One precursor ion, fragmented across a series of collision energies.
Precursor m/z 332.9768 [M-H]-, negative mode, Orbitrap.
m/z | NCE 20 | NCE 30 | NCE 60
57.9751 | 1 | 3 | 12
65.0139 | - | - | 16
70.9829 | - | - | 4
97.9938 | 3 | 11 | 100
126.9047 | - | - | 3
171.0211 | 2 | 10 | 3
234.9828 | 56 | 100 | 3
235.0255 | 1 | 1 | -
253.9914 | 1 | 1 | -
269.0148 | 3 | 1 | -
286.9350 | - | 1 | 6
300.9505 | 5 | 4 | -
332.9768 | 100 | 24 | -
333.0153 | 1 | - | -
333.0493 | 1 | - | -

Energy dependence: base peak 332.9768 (C11H10ClN2O4S2-) at low CE -> 97.9938 (C3H2N2S-) at high CE.
- Product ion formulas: 171.0211 C8H8ClO2-, 97.9938 C3H2N2S-
- Formula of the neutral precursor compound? C11H11ClN2O4S2
- SMILES: COc1cc(S(=O)(=O)Nc2nccs2)c(OC)cc1Cl
